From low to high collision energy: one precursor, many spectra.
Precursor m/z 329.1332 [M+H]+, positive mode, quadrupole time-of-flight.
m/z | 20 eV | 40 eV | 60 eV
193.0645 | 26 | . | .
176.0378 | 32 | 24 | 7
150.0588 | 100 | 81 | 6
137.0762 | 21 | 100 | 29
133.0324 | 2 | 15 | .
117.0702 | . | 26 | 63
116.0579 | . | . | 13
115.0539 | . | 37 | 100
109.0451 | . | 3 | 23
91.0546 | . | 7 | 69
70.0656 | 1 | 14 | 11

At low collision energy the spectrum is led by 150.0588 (C5H12NO2S+); at high energy, 115.0539 (C9H7+) takes over.
formula	C15H21FN2O3S
smiles	Cc1ccc(C(C)NC(=O)N2CCC(S(C)(=O)=O)C2)cc1F
